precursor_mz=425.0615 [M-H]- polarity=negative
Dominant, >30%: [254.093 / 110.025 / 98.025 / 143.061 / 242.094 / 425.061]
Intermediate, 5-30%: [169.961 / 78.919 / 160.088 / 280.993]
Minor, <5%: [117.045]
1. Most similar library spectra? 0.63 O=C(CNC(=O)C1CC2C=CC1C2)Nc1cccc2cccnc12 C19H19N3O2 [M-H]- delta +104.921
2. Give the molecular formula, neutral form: C20H19BrN4O2
3. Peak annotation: 254.093 C14H12N3O2-; 242.094 C13H12N3O2-; 143.061 C9H7N2-; 110.025 C5H4NO2-; 98.025 C4H4NO2-
4. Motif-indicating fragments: 78.919 = bromide
5. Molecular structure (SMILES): CC(NC(=O)C1CC(=O)N(c2ccccc2Br)C1)c1nc2ccccc2[nH]1
6. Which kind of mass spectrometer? Bruker timsTOF Pro 2
7. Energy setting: stepped 20/40/60 eV
8. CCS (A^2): 195.9
